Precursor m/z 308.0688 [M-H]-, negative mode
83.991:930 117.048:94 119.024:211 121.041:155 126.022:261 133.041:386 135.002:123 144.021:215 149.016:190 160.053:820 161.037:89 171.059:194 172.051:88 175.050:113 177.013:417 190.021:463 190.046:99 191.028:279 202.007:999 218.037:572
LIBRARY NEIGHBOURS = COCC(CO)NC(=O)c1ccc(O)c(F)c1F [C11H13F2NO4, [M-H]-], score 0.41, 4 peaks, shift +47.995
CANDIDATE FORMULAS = C13H12FN3O5 (-0.1 ppm), C11H14F3N3O2S (+0.6 ppm), C16H12ClN5 (-6.6 ppm), C9H18ClF2NO6 (-9.7 ppm); 57 CHNOPSFCl formulas within 10 ppm
FORMULA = C11H14F3N3O2S
GROUPS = amide; tertiary amine; morpholine; thiazole; trifluoromethyl
SMILES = O=C(NCc1nccs1)C1COCCN1CC(F)(F)F
NAME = N-[(1,3-thiazol-2-yl)methyl]-4-(2,2,2-trifluoroethyl)morpholine-3-carboxamide
INSTRUMENT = Bruker timsTOF Pro 2
COLLISION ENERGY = 40 eV
CCS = 162.7
